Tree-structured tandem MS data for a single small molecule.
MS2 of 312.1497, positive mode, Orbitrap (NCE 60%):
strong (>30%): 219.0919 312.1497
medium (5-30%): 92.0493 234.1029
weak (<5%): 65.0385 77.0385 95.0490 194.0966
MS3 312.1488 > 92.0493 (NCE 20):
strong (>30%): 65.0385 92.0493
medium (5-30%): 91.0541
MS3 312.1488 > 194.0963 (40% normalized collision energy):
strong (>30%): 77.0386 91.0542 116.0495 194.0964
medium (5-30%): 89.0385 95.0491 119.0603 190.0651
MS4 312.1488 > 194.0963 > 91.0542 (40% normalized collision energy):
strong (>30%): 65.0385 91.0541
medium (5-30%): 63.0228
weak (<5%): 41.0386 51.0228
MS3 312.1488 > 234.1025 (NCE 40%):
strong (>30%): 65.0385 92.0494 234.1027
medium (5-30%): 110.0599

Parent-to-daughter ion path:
C21H18N3+ -(C15H12N2)-> C6H6N+
C21H18N3+ -(C6H6)-> C15H12N3+
1. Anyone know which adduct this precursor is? [M+H]+
2. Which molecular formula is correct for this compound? C21H17N3
3. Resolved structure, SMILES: Cc1ccc2nc(-c3ccccc3)nc(-c3ccc(N)cc3)c2c1
4. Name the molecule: 4-(6-methyl-2-phenylquinazolin-4-yl)aniline
